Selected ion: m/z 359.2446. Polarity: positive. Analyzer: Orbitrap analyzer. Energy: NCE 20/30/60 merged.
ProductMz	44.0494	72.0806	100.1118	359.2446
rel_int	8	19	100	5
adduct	[M+H]+
formula	C20H30N4O2
precursor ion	C20H31N4O2+
fragments	100.1118 C6H14N+; 72.0806 C4H10N+; 44.0494 C2H6N+
class	Cinnamic acids and derivatives
name	Pracinostat
smiles	CCCCc1nc2cc(C=CC(=O)NO)ccc2n1CCN(CC)CC
